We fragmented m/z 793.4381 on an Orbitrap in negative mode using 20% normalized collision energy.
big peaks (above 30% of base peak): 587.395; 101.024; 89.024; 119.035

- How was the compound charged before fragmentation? [M-H]-
- What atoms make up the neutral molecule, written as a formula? C42H66O14
- 2D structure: CC1OC(OC2CCC3(C)C(CCC4(C)C3CC=C3C5CC(C)(C)CCC5(C(=O)OC5OC(CO)C(O)C(O)C5O)CCC34C(=O)O)C2(C)C)C(O)C(O)C1O
- What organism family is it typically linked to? Rubiaceae
